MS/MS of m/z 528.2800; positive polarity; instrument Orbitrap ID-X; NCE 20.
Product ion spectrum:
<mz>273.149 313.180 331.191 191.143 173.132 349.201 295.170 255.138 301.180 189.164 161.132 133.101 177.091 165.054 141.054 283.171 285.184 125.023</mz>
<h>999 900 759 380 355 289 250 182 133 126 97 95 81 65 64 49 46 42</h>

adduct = [M+NH4]+
neutral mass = 510.2465
formula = C26H38O10
precursor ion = C26H42NO10+
class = Lipids and lipid-like molecules > Prenol lipids > Terpene glycosides
groups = lactone, ketone, alcohol, glycoside
smiles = CC1(CO)C(OC2OC(CO)C(O)C(O)C2O)CCC2(C)C(C(=O)CC3=CCOC3=O)C(=C)CCC12
